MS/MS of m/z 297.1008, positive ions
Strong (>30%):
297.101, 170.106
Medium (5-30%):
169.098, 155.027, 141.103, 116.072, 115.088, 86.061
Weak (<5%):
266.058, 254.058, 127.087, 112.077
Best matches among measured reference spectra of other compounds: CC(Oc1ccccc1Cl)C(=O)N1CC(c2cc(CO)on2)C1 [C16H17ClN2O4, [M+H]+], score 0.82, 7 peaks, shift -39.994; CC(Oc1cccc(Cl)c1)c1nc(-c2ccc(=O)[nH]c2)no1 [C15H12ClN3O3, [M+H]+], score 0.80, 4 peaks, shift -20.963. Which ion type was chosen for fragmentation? [M+H]+. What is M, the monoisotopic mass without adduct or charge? 296.0928. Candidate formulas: C14H17ClN2O3 (+2.5 ppm), C9H18Cl2N6O (+5.4 ppm), C14H20Cl2F2 (+8.5 ppm); 42 CHNOPSFCl formulas within 10 ppm. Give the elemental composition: C14H17ClN2O3. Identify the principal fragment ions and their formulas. 170.106 C8H14N2O2+; 155.027 C8H8ClO+; 115.088 C5H11N2O+. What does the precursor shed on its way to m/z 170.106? C6H4ClO. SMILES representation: CNC(=O)C1CN(C(=O)C(C)Oc2ccccc2Cl)C1. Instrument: Bruker timsTOF Pro 2. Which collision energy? 20 eV. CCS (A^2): 167.0.
